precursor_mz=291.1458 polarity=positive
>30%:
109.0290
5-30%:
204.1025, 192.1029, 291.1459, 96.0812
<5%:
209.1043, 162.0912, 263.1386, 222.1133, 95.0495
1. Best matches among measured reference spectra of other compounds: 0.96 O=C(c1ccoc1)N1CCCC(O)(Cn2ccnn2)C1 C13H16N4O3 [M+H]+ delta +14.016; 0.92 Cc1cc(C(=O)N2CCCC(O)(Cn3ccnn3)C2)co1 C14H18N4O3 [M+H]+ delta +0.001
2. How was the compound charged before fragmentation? [M+H]+
3. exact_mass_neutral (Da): 290.1379
4. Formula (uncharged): C14H18N4O3
5. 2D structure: Cc1ccc(C(=O)N2CCCC(O)(Cn3ccnn3)C2)o1
6. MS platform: Bruker timsTOF Pro 2
7. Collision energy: stepped 20/40/60 eV
8. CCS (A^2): 163.8
